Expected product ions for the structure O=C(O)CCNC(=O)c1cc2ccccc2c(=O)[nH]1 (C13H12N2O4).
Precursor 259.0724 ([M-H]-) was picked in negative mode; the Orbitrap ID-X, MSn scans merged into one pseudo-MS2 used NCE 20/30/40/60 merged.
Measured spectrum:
(144.045; 1.000) = C9H6NO-
(187.051; 0.706) = C10H7N2O2-
(41.998; 0.347) = CNO-
(259.072; 0.119) = C13H11N2O4-
(116.051; 0.119) = C8H6N-
(169.041; 0.029) = C10H5N2O-
